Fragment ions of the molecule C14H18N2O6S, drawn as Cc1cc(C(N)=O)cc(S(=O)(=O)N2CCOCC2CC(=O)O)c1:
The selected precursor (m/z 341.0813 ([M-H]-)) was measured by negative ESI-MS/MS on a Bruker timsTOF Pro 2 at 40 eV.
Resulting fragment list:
134.0610[156](C8H8NO-) 150.0557[35] 155.0168[227](C7H7O2S-)
164.0387[198](C5H10NO3S-) 167.0177[33](C8H7O2S-) 170.0274[73](C7H8NO2S-)
195.0483[44] 196.0434[40](C9H10NO2S-) 198.0227[541](C8H8NO3S-)
210.0590[70](C10H12NO2S-) 212.0383[122](C9H10NO3S-) 213.0339[89](C8H9N2O3S-)
239.0495[523](C10H11N2O3S-) 254.0850[377](C12H16NO3S-) 255.0447[46](C10H11N2O4S-)
297.0904[999](C13H17N2O4S-)
CCS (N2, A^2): 173.3
